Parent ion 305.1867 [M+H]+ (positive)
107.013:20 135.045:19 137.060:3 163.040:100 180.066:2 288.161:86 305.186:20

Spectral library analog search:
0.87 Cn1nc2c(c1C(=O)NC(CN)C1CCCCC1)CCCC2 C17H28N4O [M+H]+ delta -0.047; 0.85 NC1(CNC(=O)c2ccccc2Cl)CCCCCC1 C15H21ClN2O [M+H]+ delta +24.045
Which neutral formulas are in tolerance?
C10H24N8OS (+0.1 ppm), C17H24N2O3 (+2.4 ppm), C15H21FN6 (-5.8 ppm); 15 CHNOPSFCl formulas within 10 ppm
Elemental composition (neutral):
C17H24N2O3
What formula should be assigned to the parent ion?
C17H25N2O3+
Identify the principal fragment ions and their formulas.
288.161 C17H22NO3+, 163.040 C9H7O3+, 135.045 C8H7O2+, 107.013 C6H3O2+
Characteristic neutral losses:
H3N (ammonia) to 288.161
SMILES:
NCC(NC(=O)c1ccc2c(c1)OCCO2)C1CCCCC1
Which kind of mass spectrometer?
Bruker timsTOF Pro 2
Energy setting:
stepped 20/40/60 eV
Collision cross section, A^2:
178.6
